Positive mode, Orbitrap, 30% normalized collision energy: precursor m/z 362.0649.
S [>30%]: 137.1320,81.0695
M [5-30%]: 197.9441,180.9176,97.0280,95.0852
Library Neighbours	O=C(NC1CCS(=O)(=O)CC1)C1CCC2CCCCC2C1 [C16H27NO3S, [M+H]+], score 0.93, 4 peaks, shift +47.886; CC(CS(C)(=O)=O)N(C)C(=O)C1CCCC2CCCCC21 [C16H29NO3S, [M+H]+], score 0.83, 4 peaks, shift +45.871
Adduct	[M+H]+
Candidate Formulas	C13H14ClF2N5OS (+0.2 ppm), C15H20ClNO3S2 (+0.9 ppm), C13H13F6NO2S (+1.4 ppm); 61 CHNOPSFCl formulas within 5 ppm
Formula	C15H20ClNO3S2
Fragments	197.9441 C4H5ClNO2S2+, 180.9176 C4H2ClO2S2+, 137.1320 C10H17+, 95.0852 C7H11+, 81.0695 C6H9+
Smiles	O=C(NS(=O)(=O)c1sccc1Cl)C1CCC2CCCCC2C1
